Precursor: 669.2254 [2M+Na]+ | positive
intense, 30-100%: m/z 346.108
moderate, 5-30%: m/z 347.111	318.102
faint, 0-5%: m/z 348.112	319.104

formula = C17H14FN5O
instrument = Bruker timsTOF Pro 2
collision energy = 20 eV
ccs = 247.1
